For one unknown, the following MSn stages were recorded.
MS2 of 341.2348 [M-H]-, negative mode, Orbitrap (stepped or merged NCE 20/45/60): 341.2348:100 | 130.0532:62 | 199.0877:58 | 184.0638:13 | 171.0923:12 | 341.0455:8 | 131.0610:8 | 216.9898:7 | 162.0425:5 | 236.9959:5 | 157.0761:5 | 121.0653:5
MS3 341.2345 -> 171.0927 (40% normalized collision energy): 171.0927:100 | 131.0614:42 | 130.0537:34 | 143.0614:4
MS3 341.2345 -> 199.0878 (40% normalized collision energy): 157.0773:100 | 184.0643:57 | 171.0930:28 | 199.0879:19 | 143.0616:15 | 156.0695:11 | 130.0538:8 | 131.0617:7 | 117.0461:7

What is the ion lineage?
C20H29N4O- -(C9H18N2O)-> C11H11N2-
C20H29N4O- -(C8H18N2)-> C12H11N2O-
What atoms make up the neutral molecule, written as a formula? C20H30N4O. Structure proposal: CN(C)CC1CCN(C(=O)C(C)(C)Cc2nc3ccccc3[nH]2)CC1.
